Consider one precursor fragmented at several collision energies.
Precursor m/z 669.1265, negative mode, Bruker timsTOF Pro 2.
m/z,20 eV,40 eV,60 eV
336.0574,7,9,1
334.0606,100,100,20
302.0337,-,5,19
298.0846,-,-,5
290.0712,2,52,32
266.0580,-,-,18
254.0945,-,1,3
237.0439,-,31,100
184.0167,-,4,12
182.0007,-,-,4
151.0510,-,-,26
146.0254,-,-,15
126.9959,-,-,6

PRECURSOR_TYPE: [2M-H]-. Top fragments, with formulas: 334.0606 C15H13ClN3O4-, 302.0337 C14H9ClN3O3-, 184.0167 C8H7ClNO2-, 151.0510 C7H7N2O2-, 146.0254 C8H4NO2-. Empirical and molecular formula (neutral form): C15H14ClN3O4. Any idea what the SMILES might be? COC(=O)c1n[nH]c2c1CN(C(=O)c1cc(O)ccc1Cl)CC2.
